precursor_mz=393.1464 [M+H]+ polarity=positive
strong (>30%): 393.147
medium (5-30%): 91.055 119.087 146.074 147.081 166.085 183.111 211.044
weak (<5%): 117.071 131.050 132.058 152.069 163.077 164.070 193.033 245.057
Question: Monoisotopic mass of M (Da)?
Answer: 392.1381
Question: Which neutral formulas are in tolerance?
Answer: C11H19F2N10O2P (-1.8 ppm), C22H29ClS2 (-2.0 ppm), C17H23F3N2O3S (+2.5 ppm), C16H25ClF4O4 (+3.5 ppm); 145 CHNOPSFCl formulas within 10 ppm
Question: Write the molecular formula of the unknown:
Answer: C17H23F3N2O3S
Question: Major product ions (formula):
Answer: 211.044 C10H11O3S+, 183.111 C7H14F3N2+
Question: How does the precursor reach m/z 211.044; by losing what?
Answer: C7H13F3N2
Question: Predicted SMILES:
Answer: CC1(C)Cc2cccc(S(=O)(=O)NCC3CCN(CC(F)(F)F)C3)c2O1
Question: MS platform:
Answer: Bruker timsTOF Pro 2
Question: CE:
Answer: 20/40/60 eV combined
Question: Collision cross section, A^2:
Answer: 186.4
